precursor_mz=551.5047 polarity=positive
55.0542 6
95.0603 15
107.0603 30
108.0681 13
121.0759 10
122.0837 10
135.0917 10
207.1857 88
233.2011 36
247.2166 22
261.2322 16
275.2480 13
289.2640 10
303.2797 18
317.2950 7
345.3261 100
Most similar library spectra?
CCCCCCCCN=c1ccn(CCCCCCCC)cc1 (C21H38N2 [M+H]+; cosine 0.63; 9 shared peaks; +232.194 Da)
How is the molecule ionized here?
[M+H]+
Formula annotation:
C36H62N4
Peak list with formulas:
345.3261 C23H41N2+, 233.2011 C15H25N2+, 207.1857 C13H23N2+
Which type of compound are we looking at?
Hydropyridines
Structural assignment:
CCCCCCCCN=c1ccn(CCCCCCCCCCn2ccc(=NCCCCCCCC)cc2)cc1
Known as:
Octenidine
Instrument:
Orbitrap ID-X
CE:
60% (normalized)
